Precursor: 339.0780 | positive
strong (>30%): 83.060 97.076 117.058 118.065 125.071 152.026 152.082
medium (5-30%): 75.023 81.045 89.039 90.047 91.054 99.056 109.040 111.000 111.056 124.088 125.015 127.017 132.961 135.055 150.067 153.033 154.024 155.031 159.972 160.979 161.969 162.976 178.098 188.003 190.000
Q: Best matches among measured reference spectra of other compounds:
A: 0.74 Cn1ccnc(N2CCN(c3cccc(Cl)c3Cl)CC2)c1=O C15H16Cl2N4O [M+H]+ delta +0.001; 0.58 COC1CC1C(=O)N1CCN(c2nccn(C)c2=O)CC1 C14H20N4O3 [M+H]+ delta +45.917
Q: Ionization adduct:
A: [M+H]+
Q: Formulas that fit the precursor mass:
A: C15H16Cl2N4O (+1.8 ppm), C19H12F2N2S (+5.3 ppm), C13H14N4O5S (+6.6 ppm), C16H10F4N2O2 (+8.5 ppm); 109 CHNOPSFCl formulas within 10 ppm
Q: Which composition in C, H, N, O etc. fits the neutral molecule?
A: C15H16Cl2N4O
Q: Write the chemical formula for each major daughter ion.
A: 152.082 C7H10N3O+; 152.026 C8H7ClN+; 118.065 C8H8N+; 117.058 C8H7N+; 83.060 C4H7N2+
Q: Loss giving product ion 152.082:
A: C8H7Cl2N
Q: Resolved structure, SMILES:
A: O=c1c(N2CCN(c3c(Cl)cccc3Cl)CC2)nccn1C
Q: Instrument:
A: Bruker timsTOF Pro 2
Q: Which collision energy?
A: 60 eV
Q: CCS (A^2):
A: 174.9
